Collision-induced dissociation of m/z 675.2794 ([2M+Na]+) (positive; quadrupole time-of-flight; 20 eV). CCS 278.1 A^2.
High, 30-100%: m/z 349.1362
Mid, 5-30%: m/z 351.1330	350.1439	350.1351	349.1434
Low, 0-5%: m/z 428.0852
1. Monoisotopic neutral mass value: 326.1464
2. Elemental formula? C16H23FN2O2S
3. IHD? 6
